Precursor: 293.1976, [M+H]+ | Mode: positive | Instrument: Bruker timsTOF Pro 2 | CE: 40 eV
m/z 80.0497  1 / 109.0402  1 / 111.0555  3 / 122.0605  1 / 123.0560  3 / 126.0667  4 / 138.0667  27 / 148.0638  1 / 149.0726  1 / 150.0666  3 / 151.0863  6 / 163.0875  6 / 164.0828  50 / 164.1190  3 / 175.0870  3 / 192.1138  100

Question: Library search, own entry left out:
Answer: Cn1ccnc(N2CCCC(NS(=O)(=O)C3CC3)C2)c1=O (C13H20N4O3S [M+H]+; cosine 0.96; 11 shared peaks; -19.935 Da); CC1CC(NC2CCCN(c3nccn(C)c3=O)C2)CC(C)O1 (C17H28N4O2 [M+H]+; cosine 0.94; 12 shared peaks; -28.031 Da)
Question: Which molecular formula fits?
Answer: C15H24N4O2
Question: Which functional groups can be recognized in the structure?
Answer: secondary amine, piperidine
Question: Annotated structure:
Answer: CC1OCCC1NC1CCCN(c2nccn(C)c2=O)C1
